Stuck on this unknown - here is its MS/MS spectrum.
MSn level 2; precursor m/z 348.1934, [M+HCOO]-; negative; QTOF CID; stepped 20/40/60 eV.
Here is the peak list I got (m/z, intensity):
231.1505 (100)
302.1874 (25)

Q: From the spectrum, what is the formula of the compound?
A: C17H25N3O2
Q: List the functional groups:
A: amide; urea; benzene ring
Q: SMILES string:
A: CCNC(=O)NC1(C(=O)NC(C)c2ccccc2)CCCC1
